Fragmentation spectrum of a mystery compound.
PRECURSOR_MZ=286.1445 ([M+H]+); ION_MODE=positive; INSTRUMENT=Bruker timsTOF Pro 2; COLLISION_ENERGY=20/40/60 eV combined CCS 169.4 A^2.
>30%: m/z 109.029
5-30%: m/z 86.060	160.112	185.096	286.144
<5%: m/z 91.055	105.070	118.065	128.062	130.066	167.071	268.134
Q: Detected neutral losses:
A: H2O (water) to 268.134
Q: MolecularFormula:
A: C17H19NO3
Q: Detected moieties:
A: amide, benzene ring, morpholine, furan
Q: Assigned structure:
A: Cc1ccc(C(=O)N2CC(C)OC(c3ccccc3)C2)o1
Q: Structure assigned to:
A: 2-methyl-4-(5-methylfuran-2-carbonyl)-6-phenylmorpholine
